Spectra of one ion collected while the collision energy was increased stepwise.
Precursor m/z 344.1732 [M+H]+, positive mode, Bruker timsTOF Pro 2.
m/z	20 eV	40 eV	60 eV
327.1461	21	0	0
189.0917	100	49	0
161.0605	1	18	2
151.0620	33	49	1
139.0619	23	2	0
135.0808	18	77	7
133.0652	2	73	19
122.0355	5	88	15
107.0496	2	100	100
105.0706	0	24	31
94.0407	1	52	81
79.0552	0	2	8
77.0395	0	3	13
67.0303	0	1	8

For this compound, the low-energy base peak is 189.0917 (C12H13O2+) and the high-energy base peak is 107.0496 (C7H7O+).
Formula: C17H21N5O3
Smiles: c1(C(=O)NCC(Cc2ccc(OCC)cc2)C(N)=O)nccnc1N
